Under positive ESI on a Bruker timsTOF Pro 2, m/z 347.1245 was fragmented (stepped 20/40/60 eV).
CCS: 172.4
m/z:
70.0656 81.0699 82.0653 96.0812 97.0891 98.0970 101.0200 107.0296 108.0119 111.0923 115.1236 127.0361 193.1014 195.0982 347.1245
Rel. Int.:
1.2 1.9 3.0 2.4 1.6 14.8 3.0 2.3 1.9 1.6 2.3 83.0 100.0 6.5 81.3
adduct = [M+H]+
neutral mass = 346.1163
candidate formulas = C15H20F2N2O3S (+2.8 ppm), C23H19FS (-5.6 ppm), C12H18F4N2O5 (+5.9 ppm); 89 CHNOPSFCl formulas within 10 ppm
formula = C15H20F2N2O3S
fragments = 127.0361 C7H5F2+; 98.0970 C6H12N+
name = N-({1-[2-(2,5-difluorophenyl)acetyl]piperidin-3-yl}methyl)methanesulfonamide
smiles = CS(=O)(=O)NCC1CCCN(C(=O)Cc2cc(F)ccc2F)C1
